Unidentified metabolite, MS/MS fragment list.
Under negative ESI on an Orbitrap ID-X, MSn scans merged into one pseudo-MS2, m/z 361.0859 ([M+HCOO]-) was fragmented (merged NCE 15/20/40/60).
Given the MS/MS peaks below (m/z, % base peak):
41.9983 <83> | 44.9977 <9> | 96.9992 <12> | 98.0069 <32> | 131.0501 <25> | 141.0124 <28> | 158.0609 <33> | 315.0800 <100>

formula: C16H16N2O3S
smiles: COC(CNC(=O)Nc1cccs1)c1cc2ccccc2o1
